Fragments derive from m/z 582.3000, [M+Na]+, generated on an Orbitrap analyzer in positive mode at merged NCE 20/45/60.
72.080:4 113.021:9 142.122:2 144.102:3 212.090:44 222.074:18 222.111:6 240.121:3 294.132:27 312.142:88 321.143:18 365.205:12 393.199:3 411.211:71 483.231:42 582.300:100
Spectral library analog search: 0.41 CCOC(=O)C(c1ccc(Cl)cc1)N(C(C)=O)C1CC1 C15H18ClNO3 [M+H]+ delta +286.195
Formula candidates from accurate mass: C29H46N5O2PS (-0.4 ppm), C26H45N3O10 (+0.5 ppm), C29H43FN5O3P (+3.6 ppm), C26H45F4NO7 (-4.4 ppm), C22H47ClFN7O4S (+4.5 ppm); 106 CHNOPSFCl formulas within 5 ppm
Which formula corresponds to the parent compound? C26H45N3O10
Major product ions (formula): 411.211 C18H32N2NaO7+, 294.132 C13H21NNaO5+, 212.090 C8H15NNaO4+
What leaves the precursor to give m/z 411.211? C8H13NO3
Which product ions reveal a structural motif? 72.080 = valine immonium
Note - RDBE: 6
Name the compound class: Organic acids and derivatives > Peptidomimetics > Depsipeptides
Functional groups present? carboxylic acid; ester; amide; alcohol
Tentative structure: CC(O)C(=O)NC(C(=O)OC(C(=O)NC(C(=O)OC(C)C(=O)NC(C(=O)O)C(C)C)C(C)C)C(C)C)C(C)C
